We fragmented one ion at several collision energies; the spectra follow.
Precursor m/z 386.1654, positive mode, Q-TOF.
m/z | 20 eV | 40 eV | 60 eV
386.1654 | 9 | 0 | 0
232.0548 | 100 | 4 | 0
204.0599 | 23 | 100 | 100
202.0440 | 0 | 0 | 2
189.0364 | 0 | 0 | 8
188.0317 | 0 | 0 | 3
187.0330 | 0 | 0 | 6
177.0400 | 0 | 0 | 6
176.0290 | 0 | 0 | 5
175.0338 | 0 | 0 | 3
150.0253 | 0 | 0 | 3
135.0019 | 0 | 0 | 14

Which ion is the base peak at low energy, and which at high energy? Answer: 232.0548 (C11H10N3OS+) and 204.0599 (C10H10N3S+), respectively.
ADDUCT	[M+H]+
FRAGMENTS	232.0548 C11H10N3OS+, 204.0599 C10H10N3S+, 135.0019 C6H3N2S+
FORMULA	C19H23N5O2S
SMILES	O=C(NC1CN(C(=O)C2CCCN2c2ncnc3sccc23)C1)C1CCC1
